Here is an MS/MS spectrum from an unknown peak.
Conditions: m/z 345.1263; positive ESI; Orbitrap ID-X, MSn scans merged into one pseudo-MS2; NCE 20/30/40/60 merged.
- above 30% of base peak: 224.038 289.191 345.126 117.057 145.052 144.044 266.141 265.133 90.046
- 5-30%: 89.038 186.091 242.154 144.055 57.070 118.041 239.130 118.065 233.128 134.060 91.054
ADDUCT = [M+H]+
FORMULA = C18H20N2O3S
RDBE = 10
SMILES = CCc1ccc(NC(=O)c2ccc3c(c2)CCN3S(C)(=O)=O)cc1
